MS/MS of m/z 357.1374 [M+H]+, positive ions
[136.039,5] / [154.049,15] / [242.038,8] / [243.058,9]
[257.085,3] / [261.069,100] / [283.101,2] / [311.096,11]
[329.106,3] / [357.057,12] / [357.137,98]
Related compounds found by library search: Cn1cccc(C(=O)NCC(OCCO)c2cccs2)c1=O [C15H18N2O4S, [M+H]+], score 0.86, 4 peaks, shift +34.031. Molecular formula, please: C18H20N4O2S. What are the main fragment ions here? 329.106 C16H17N4O2S+; 311.096 C16H15N4OS+. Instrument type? Orbitrap ID-X. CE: 20% (normalized).
